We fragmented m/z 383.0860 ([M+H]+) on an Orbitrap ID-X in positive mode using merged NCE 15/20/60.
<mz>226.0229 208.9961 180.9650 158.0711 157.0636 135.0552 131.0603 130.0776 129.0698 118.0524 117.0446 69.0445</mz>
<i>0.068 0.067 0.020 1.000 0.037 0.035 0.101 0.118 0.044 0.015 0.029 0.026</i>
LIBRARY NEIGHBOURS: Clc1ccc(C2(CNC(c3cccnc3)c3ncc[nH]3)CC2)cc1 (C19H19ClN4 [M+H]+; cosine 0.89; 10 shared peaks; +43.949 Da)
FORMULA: C19H19BrN4
FRAGMENTS: 158.0711 C9H8N3+, 131.0603 C8H7N2+, 130.0776 C10H10+
SMILES: Brc1cccc(C2(CNC(c3cccnc3)c3ncc[nH]3)CC2)c1
